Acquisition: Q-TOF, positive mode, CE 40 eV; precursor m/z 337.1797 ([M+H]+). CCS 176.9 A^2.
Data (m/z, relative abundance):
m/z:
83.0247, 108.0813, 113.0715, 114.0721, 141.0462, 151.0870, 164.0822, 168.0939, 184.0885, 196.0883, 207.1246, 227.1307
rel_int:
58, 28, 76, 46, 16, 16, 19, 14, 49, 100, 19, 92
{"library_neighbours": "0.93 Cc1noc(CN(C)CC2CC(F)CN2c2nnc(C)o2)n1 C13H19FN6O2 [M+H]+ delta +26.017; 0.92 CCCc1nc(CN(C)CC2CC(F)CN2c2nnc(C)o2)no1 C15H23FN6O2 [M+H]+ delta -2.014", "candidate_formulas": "C12H22F2N6O3 (+0.8 ppm), C15H21FN6O2 (+4.2 ppm), C10H24N8O3S (+9.6 ppm), C17H30F2S2 (-9.7 ppm); 39 CHNOPSFCl formulas within 10 ppm", "formula": "C15H21FN6O2", "precursor_ion": "C15H22FN6O2+", "groups": "tertiary amine; pyrrolidine", "smiles": "Cc1nnc(N2CC(F)CC2CN(C)Cc2nc(C3CC3)no2)o1"}
